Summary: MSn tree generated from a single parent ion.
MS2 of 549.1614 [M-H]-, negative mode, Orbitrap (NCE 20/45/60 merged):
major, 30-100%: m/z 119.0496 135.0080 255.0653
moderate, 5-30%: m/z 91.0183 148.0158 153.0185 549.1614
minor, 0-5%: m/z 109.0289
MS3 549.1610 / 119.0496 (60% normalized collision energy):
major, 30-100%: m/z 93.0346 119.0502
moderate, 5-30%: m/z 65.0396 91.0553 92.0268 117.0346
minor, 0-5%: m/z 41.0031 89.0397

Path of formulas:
C26H29O13-, minus C18H22O12 gives C8H7O-
Formula: C26H30O13
Class: Flavonoids
Np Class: Shikimates and Phenylpropanoids > Flavonoids > Chalcones
Smiles: c1(O)cc(OC2OC(CO)C(O)C(O)C2OC2OCC(O)(CO)C2O)ccc1C(=O)C=Cc1ccc(O)cc1
Name: Licraside
Main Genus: Glycyrrhiza
